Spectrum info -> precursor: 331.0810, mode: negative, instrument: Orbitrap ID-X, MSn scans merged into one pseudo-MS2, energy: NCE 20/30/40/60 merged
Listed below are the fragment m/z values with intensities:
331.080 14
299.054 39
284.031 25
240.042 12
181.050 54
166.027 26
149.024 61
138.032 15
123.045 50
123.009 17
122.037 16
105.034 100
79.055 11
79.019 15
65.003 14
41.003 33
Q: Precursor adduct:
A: [M-H]-
Q: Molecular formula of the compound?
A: C17H16O7
Q: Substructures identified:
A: ester, ketone, phenol, methoxy, benzene ring
Q: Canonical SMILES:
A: c1(C(=O)c2c(O)cc(C)cc2O)c(O)cc(OC)cc1C(=O)OC
Q: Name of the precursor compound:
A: Isosulochrin
Q: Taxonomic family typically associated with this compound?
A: Amphisphaeriaceae
